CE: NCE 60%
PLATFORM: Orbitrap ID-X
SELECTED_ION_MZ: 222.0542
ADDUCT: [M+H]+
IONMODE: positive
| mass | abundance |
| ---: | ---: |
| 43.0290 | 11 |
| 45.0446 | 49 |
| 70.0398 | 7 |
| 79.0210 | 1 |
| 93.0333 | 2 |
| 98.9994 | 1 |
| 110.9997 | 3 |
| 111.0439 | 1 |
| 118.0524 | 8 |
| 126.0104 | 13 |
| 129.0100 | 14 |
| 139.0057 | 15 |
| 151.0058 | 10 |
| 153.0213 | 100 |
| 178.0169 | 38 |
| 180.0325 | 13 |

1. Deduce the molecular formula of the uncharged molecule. C9H8ClN5
2. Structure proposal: Nc1ncnc(Nc2ccc(Cl)cc2)n1
3. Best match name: Chlorazanil
